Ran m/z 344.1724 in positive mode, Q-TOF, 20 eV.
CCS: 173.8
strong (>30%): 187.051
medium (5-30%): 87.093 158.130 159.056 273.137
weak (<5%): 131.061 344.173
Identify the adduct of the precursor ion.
[M+H]+
Predicted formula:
C17H21N5O3
Connectivity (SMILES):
C1CN(C(=O)Cn2c(=O)cnc3ccccc32)CCN1C(=O)NCC
